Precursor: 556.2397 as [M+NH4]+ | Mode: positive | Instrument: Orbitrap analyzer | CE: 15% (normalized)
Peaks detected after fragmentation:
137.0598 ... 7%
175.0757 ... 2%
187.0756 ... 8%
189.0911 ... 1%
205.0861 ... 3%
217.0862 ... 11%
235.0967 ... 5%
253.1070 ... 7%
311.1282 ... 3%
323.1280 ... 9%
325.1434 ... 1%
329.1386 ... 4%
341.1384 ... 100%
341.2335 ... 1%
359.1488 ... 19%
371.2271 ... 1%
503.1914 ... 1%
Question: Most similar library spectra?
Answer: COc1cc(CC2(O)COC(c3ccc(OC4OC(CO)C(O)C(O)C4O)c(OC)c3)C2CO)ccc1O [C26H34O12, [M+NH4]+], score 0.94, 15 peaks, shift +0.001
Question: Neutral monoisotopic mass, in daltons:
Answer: 538.2050
Question: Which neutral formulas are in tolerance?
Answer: C28H28F6N2O2 (+0.7 ppm), C26H34O12 (+1.6 ppm), C23H46Cl2FO2PS2 (+3.9 ppm); 230 CHNOPSFCl formulas within 5 ppm
Question: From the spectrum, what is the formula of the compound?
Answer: C26H34O12
Question: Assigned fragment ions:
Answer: 359.1488 C20H23O6+; 341.1384 C20H21O5+; 217.0862 C13H13O3+
Question: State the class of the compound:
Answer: Lignans, neolignans and related compounds / Lignan glycosides
Question: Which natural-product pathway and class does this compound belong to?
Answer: Shikimates and Phenylpropanoids / Lignans
Question: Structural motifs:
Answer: phenol; alcohol; methoxy; glycoside; benzene ring
Question: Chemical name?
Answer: (+)-Cycloolivil glucoside
Question: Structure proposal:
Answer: COc1cc2c(cc1O)C(c1ccc(OC3OC(CO)C(O)C(O)C3O)c(OC)c1)C(CO)C(O)(CO)C2
Question: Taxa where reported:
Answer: Stereospermum cylindricum
